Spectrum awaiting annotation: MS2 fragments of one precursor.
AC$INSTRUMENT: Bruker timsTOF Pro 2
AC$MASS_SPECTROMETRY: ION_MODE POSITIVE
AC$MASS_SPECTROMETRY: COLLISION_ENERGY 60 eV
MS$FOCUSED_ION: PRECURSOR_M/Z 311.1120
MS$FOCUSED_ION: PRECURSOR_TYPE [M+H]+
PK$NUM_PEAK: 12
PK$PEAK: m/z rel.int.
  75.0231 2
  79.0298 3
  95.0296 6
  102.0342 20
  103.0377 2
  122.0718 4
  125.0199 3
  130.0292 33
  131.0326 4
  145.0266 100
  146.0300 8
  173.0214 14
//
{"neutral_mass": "310.1041", "precursor_ion": "C14H14F3N4O+", "fragments": "173.0214 C8H4F3O+, 145.0266 C7H4F3+, 130.0292 C8H4NO+, 122.0718 C6H8N3+, 102.0342 C7H4N+", "formula": "C14H13F3N4O", "rdbe": "9", "groups": "amide; aniline nitrogen; benzene ring; trifluoromethyl", "name": "N-{2-[(pyrazin-2-yl)amino]ethyl}-2-(trifluoromethyl)benzamide", "smiles": "O=C(NCCNc1cnccn1)c1ccccc1C(F)(F)F"}
